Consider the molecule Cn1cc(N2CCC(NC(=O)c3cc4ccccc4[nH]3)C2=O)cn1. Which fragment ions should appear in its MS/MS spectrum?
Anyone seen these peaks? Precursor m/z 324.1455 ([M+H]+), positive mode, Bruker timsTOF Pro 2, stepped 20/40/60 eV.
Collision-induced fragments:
89.0390 203
110.0715 64 C5H8N3+
116.0501 217 C8H6N+
144.0452 999 C9H6NO+
164.0823 101 C8H10N3O+
181.1091 58 C8H13N4O+
207.0887 40 C9H11N4O2+
324.1468 747 C17H18N5O2+
Collision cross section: 274.3
